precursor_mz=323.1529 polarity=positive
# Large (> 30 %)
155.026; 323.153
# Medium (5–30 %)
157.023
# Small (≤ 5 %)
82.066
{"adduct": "[M+H]+", "candidate_formulas": "C14H24ClFN2O3 (-1.0 ppm), C17H23ClN2O2 (+2.5 ppm), C10H20ClFN8O (+7.3 ppm), C20H19FN2O (-7.8 ppm); 38 CHNOPSFCl formulas within 10 ppm", "formula": "C17H23ClN2O2", "rdbe": "7", "smiles": "COc1ccc(CN2CCC(N3CCCC3=O)CC2)c(Cl)c1", "instrument": "Bruker timsTOF Pro 2", "collision_energy": "20 eV", "ccs": "174.2"}
